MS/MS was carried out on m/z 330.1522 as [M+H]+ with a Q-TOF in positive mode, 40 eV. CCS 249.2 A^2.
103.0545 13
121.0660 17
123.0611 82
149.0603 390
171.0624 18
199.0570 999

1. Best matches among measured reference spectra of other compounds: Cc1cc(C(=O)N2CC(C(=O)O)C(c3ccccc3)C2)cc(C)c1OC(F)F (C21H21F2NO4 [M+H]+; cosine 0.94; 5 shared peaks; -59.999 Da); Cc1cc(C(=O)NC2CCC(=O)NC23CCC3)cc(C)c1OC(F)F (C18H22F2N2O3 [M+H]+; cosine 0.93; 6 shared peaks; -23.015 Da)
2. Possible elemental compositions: C9H21F2N7O2S (+1.1 ppm), C16H21F2NO4 (+3.2 ppm), C12H20FN7OS (+4.6 ppm); 44 CHNOPSFCl formulas within 10 ppm
3. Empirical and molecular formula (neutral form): C16H21F2NO4
4. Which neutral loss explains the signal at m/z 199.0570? C6H13NO2
5. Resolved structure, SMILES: Cc1cc(C(=O)NCC2CCC(CO)O2)cc(C)c1OC(F)F
